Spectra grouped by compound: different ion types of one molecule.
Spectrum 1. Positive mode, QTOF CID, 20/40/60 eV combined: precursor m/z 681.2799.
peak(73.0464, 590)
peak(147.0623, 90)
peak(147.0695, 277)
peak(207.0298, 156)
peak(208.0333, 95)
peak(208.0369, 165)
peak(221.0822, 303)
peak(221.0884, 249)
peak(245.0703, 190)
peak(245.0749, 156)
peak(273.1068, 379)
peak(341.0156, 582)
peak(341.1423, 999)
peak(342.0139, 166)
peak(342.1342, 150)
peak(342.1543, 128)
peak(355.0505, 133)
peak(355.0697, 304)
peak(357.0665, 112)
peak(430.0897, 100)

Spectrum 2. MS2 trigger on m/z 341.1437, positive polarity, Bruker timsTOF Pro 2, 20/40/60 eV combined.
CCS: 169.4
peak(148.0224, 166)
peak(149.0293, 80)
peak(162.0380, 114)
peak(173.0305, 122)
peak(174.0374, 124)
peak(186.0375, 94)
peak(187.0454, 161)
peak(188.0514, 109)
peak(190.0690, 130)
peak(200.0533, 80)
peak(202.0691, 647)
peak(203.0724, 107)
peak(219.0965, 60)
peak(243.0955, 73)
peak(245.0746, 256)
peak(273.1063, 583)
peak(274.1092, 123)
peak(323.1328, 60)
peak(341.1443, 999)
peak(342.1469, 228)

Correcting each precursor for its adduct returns 340.1363 from 681.2799 as [2M+H]+, 340.1364 from 341.1437 as [M+H]+.
State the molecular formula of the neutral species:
C18H20N4OS
MS2 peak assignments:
from the [M+H]+ precursor, 273.1063 C15H17N2OS+; 245.0746 C13H13N2OS+; 202.0691 C12H12NS+; 187.0454 C11H9NS+; 148.0224 C8H6NS+
What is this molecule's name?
1-[3-(1,3-benzothiazol-2-yl)piperidin-1-yl]-3-(1H-imidazol-1-yl)propan-1-one
Annotated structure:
C(CC(=O)N1CCCC(c2nc3ccccc3s2)C1)n1ccnc1
